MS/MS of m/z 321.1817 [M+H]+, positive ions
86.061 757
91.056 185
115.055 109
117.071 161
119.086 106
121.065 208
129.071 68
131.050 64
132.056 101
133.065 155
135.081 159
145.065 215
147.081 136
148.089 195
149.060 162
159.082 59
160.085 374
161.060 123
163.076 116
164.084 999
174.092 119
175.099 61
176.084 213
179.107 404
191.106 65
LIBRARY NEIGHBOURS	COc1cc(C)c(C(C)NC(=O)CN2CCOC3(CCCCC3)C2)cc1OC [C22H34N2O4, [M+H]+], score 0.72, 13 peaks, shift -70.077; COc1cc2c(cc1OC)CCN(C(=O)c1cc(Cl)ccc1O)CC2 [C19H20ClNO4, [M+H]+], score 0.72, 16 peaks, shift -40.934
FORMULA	C17H24N2O4
FRAGMENTS	179.107 C11H15O2+, 176.084 C11H12O2+, 164.084 C10H12O2+, 145.065 C10H9O+, 86.061 C4H8NO+
GROUPS	amide, methoxy, secondary amine, benzene ring, morpholine
SMILES	COc1cc2c(cc1OC)CCN(C(=O)C1CNCCO1)CC2
INSTRUMENT	Bruker timsTOF Pro 2
COLLISION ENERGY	60 eV
CCS	173.9
